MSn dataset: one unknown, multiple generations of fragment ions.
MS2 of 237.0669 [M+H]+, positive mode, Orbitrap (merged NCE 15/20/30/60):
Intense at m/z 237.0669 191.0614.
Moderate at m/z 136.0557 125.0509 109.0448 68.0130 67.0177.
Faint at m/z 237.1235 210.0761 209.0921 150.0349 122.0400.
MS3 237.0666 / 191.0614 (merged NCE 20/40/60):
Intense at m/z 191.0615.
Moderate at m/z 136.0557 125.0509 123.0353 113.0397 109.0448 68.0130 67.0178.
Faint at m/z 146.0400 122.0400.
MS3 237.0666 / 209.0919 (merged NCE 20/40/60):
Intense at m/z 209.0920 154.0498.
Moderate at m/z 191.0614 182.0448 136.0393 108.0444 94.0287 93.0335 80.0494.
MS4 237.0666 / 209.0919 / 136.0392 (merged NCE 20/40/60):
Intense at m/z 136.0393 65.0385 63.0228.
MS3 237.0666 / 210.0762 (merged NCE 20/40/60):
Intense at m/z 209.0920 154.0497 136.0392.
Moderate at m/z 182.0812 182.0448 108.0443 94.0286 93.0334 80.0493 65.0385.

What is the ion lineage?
C11H10FN2O3+, minus CH2O2 gives C10H8FN2O+
Question: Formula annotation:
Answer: C11H9FN2O3
Question: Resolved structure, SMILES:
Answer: O=C(O)Cc1cc(=O)n(-c2ccc(F)cc2)[nH]1
Question: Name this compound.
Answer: 2-[1-(4-fluorophenyl)-5-oxo-2,5-dihydro-1H-pyrazol-3-yl]acetic acid
